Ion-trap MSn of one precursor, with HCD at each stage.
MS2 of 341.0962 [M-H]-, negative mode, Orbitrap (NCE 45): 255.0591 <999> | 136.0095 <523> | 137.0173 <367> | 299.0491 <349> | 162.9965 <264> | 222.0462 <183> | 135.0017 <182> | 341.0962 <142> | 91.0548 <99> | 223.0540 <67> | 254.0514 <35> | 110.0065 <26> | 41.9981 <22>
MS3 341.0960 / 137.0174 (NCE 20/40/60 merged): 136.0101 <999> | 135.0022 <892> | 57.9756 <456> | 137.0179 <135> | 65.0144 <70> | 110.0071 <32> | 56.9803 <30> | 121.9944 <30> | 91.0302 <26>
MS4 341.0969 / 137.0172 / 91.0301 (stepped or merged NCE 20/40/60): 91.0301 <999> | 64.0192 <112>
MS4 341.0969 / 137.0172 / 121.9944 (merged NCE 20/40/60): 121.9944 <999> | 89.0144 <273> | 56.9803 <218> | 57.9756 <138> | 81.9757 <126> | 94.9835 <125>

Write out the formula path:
C18H17N2O3S-, minus C12H12O3 gives C6H5N2S-, minus CH2S gives C5H3N2-
C18H17N2O3S-, minus C12H12O3 gives C6H5N2S-, minus CH3 gives C5H2N2S-
1. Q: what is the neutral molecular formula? C18H18N2O3S
2. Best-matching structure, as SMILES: Cc1c(C(=O)OC(C)C)sc(NC(=O)Cc2ccccc2)c1C#N
